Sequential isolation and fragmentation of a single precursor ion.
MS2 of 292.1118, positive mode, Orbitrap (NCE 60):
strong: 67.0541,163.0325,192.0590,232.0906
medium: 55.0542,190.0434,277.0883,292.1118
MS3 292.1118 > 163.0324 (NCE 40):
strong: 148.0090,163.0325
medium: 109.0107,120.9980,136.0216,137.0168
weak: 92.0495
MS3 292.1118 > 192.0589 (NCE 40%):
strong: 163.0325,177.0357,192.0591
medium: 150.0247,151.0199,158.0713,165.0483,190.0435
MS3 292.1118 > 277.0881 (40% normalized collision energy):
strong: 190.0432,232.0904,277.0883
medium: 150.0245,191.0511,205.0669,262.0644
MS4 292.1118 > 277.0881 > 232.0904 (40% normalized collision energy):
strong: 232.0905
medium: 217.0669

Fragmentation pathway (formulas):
C14H18N3O2S+ -(C6H11NO2)-> C8H7N2S+
C14H18N3O2S+ -(C5H8O2)-> C9H10N3S+
C14H18N3O2S+ -(CH3)-> C13H15N3O2S+ -(CHO2)-> C12H14N3S+
{"adduct": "[M+H]+", "formula": "C14H17N3O2S", "smiles": "CCc1cc2c(N3CC(C)C(C(=O)O)C3)ncnc2s1"}
